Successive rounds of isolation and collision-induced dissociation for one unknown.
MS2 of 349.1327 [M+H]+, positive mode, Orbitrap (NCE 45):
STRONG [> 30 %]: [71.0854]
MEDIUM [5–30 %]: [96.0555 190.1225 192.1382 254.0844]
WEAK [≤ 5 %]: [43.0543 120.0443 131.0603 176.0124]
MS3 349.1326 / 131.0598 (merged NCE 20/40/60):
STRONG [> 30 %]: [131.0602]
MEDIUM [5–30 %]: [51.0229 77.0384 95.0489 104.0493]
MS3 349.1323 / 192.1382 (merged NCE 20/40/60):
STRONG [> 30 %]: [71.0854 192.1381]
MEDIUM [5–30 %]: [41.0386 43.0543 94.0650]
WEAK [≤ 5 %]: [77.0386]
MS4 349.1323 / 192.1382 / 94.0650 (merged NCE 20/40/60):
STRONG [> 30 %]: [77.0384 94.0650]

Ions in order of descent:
C16H21N4O3S+, minus C4H3N3O2S gives C12H18NO+, minus C6H10O gives C6H8N+
Question: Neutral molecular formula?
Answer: C16H20N4O3S
Question: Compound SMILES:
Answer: CCC(C)(C)C(=O)Nc1ccc(S(=O)(=O)Nc2ncccn2)cc1
